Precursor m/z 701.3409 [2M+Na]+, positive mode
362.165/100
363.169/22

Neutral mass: 339.1758. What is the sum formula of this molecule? C17H23F2N3O2. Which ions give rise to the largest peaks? 362.165 C17H23F2N3NaO2+. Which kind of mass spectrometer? Bruker timsTOF Pro 2. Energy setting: 20/40/60 eV combined. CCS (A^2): 247.5.
